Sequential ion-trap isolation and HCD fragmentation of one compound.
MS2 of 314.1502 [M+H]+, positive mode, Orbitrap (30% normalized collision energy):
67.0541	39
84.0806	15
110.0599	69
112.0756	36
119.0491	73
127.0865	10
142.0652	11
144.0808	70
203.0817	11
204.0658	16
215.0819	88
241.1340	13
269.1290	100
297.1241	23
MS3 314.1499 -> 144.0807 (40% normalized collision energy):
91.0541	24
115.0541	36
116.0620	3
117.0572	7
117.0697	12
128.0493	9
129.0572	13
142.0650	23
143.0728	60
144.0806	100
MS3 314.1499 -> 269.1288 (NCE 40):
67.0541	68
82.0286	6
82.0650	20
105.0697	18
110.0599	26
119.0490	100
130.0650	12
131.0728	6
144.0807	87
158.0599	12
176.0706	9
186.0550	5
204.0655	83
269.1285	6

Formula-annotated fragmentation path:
C17H20N3O3+ -(C7H10N2O3)-> C10H10N+
C17H20N3O3+ -(CH3NO)-> C16H17N2O2+
formula: C17H19N3O3
smiles: C1CN(C(=O)c2cc(-c3ccc(C)cc3)on2)CCC1C(N)=O
